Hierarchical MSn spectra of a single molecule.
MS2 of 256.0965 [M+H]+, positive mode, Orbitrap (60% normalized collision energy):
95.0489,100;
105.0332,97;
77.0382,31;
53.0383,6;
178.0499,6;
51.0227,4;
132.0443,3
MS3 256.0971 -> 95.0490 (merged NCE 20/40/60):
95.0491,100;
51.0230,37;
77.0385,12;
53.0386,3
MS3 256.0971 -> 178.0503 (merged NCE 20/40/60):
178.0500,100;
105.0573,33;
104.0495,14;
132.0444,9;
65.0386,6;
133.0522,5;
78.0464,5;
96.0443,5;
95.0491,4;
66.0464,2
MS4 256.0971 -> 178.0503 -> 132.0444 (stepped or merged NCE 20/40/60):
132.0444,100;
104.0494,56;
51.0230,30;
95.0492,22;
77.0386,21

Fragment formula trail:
C15H14NO3+ -(C6H6)-> C9H8NO3+ -(CH2O2)-> C8H6NO+
Candidate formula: C15H13NO3. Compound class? Carbonyl compounds. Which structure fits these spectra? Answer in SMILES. O=C(c1ccccc1)c1ccc2n1CCC2C(=O)O. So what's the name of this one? Ketorolac.
